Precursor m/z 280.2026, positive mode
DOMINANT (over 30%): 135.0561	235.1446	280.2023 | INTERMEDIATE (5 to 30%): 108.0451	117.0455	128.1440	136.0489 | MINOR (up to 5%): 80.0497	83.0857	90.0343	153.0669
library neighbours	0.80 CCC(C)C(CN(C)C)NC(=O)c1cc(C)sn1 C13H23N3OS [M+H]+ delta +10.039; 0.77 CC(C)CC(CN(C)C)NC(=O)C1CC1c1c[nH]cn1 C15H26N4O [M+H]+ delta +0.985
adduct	[M+H]+
formula	C15H25N3O2
fragments	235.1446 C13H19N2O2+; 135.0561 C7H7N2O+; 128.1440 C8H18N+; 117.0455 C7H5N2+; 108.0451 C6H6NO+
smiles	Cc1cc(O)nc(C(=O)NC(CC(C)C)CN(C)C)c1
instrument	Bruker timsTOF Pro 2
collision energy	20/40/60 eV combined
ccs	172.2
